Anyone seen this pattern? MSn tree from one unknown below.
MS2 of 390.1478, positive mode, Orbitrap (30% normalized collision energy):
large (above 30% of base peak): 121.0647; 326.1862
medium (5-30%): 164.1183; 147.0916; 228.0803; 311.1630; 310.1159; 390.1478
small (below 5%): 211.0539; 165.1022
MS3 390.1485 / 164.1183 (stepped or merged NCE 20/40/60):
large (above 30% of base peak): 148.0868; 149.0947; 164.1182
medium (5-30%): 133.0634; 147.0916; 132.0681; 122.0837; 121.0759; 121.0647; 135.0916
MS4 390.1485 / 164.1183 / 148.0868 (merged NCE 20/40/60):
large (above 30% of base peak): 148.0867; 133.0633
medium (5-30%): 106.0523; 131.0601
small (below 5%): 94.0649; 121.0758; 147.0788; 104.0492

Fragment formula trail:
C19H24N3O4S+, minus C10H10O4S gives C9H14N3+, minus CH4 gives C8H10N3+
Precursor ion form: [M+H]+
Which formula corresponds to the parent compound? C19H23N3O4S
Connectivity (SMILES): COc1ccc(CCC(=O)Nc2cc3c(cc2C)N(C)S(=O)(=O)N3C)cc1
